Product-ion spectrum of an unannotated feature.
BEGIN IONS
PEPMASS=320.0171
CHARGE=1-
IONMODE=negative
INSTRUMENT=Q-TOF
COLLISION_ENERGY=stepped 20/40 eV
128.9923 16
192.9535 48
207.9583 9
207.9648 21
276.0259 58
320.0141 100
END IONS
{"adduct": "[M-H]-", "formula": "C12H13ClFNO4S", "smiles": "O=C(O)C1CCN(S(=O)(=O)c2ccc(F)c(Cl)c2)CC1", "name": "1-(3-chloro-4-fluorobenzenesulfonyl)piperidine-4-carboxylic acid"}
